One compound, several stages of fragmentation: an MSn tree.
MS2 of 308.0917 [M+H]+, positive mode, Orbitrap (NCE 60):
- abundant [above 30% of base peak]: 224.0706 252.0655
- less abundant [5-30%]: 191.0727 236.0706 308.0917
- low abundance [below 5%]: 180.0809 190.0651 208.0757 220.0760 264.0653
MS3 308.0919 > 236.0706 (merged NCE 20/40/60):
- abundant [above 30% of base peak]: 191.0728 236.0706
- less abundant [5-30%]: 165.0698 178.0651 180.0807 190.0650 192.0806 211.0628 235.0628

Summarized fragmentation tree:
C18H14NO4+ -(C3H4O2)-> C15H10NO2+
FORMULA	C18H13NO4
SMILES	O=C(O)c1cc(-c2ccc3c(c2)OCCO3)nc2ccccc12
